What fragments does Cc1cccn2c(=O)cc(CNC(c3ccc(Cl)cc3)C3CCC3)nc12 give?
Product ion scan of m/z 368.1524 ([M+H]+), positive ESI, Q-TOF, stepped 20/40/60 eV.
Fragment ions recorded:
# +++ (30-100%)
125.016; 190.098
# ++ (5-30%)
161.072; 173.072; 179.063
# + (0-5%)
89.039; 145.077; 368.153
Ion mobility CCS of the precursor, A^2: 182.1
